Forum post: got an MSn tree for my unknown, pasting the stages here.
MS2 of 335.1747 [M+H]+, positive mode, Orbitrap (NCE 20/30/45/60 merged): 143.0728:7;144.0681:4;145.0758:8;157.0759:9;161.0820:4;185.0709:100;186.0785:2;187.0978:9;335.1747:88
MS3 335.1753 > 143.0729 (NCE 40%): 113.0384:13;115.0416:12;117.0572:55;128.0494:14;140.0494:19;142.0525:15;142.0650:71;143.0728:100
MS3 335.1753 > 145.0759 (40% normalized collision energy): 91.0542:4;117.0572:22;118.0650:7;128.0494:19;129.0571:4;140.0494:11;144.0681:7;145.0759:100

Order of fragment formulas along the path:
C21H23N2O2+ -(C11H14NO2)-> C10H9N+
C21H23N2O2+ -(C12H14O2)-> C9H9N2+
Which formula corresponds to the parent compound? C21H22N2O2. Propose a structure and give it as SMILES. Cc1ccc(C(C)C)c(OCC(=O)Nc2cccc3ncccc23)c1. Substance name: 2-(2-isopropyl-5-methylphenoxy)-N-(5-quinolinyl)acetamide.
